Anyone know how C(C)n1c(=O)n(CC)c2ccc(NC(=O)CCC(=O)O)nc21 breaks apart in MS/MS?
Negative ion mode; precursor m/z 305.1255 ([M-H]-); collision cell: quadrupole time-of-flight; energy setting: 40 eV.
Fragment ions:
99.009 = 0.08 C4H3O3-, 147.031 = 0.06, 161.047 = 0.03, 175.026 = 0.04, 176.070 = 1.00, 203.057 = 0.28 C9H7N4O2-, 205.109 = 0.03 C10H13N4O-
CCS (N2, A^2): 179.8
